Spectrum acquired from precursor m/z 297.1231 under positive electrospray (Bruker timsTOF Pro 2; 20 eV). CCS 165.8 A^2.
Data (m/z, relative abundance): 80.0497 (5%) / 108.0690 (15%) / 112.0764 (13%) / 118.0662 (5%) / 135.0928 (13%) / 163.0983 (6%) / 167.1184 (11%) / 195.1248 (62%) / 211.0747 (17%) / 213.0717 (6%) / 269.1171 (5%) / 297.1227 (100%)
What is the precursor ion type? [M+H]+. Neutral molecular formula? C12H17ClN6O. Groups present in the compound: methoxy; tertiary amine; pyrrolidine; pyrazole; aryl chloride. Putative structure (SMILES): COC1CN(CCn2cc(Cl)cn2)CC1c1c[nH]nn1. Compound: 4-[(3S,4S)-1-[2-(4-chloro-1H-pyrazol-1-yl)ethyl]-4-methoxypyrrolidin-3-yl]-1H-1,2,3-triazole.
